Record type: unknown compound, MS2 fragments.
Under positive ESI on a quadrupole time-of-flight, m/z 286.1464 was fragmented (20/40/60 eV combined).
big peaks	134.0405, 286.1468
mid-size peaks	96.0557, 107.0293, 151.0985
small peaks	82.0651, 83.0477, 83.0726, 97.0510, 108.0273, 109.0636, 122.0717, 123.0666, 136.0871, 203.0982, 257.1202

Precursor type [M+H]+; M(neutral) = 286.1464 - 1.0073 = 285.1391 Da.
Filtering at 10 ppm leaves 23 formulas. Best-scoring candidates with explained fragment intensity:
C15H16FN5 +0.5 ppm, 97%
C7H20FN7O2S +2.8 ppm, 57%
C12H17F2N5O -3.5 ppm, 95%
C15H21F2NS +10.0 ppm, 65%
Final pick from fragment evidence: C15H16FN5, at +0.5 ppm, RDBE 10.
What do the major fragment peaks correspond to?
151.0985 C7H11N4+, loss of C8H6FN
134.0405 C8H5FN+, loss of C7H12N4
123.0666 C5H7N4+, loss of C10H10FN
122.0717 C6H8N3+, loss of C9H9FN2
109.0636 C5H7N3+, loss of C10H10FN2
107.0293 C7H4F+, loss of C8H13N5
96.0557 C4H6N3+, loss of C11H11FN2
Fragment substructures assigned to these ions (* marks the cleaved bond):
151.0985 *N1CCCC(c2nnc[nH]2)C1
134.0405 *Cc1cc(C#N)ccc1F
107.0293 *Cc1cc(*)ccc1F
The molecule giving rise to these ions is N#Cc1ccc(F)c(CN2CCCC(c3nnc[nH]3)C2)c1 (C15H16FN5).
